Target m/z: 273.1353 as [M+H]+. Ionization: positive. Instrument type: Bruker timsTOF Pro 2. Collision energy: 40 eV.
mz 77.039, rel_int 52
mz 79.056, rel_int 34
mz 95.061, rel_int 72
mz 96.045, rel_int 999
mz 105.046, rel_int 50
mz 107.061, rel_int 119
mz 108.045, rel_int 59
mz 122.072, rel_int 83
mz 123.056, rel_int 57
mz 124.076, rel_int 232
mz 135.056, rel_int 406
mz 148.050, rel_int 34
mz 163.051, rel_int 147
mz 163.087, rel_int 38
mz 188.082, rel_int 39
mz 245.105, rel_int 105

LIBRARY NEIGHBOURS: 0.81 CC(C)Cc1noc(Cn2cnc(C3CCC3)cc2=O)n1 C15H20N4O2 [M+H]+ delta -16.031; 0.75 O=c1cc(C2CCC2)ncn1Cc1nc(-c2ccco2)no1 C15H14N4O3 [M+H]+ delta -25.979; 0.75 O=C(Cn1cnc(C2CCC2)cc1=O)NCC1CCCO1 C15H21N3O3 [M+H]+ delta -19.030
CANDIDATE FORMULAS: C8H22Cl2N6 (-1.0 ppm), C11H17FN4O3 (-1.6 ppm), C14H16N4O2 (+2.6 ppm); 20 CHNOPSFCl formulas within 10 ppm
FORMULA: C14H16N4O2
FRAGMENTS: 245.105 C12H13N4O2+; 135.056 C7H7N2O+; 108.045 C6H6NO+; 107.061 C6H7N2+; 95.061 C5H7N2+
NEUTRAL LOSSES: C2H4 (ethylene) to 245.105
SMILES: O=c1cc(C2CCC2)ncn1Cc1nc(C2CC2)no1
